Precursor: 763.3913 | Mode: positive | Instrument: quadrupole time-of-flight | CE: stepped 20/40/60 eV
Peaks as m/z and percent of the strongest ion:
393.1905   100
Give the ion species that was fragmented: [2M+Na]+
Empirical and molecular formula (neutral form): C20H26N4O3
State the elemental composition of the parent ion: C40H52N8NaO6+
